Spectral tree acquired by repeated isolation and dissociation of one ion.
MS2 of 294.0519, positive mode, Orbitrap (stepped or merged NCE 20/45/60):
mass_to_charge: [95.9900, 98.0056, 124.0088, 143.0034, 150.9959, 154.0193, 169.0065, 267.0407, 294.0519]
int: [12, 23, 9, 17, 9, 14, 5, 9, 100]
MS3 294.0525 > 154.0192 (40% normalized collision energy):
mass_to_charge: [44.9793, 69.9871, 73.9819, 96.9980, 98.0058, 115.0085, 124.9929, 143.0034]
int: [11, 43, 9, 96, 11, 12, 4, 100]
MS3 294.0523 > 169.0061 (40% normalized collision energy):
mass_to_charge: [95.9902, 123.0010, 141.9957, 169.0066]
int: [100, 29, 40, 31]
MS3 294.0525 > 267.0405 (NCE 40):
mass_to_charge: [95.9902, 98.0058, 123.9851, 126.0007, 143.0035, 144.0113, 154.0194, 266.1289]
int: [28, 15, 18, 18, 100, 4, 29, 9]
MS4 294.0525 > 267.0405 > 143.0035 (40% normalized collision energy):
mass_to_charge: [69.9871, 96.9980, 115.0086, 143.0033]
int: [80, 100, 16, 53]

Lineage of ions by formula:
C10H11F3N3O2S+ -(CHN)-> C9H10F3N2O2S+
Adduct	[M+H]+
Formula	C10H10F3N3O2S
Smiles	CC(O)(CNC(=O)c1csc2cncn12)C(F)(F)F
